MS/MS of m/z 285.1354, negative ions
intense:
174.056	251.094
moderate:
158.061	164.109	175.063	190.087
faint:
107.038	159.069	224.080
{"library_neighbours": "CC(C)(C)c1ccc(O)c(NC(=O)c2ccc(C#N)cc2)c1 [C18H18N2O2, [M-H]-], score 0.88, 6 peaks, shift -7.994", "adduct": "[M-H]-", "formula": "C15H18N4O2", "precursor_ion": "C15H17N4O2-", "name": "3-amino-N-(5-tert-butyl-2-hydroxyphenyl)pyrazine-2-carboxamide", "smiles": "n1ccnc(C(=O)Nc2cc(C(C)(C)C)ccc2O)c1N", "instrument": "Bruker timsTOF Pro 2", "collision_energy": "60 eV", "ccs": "172.9"}
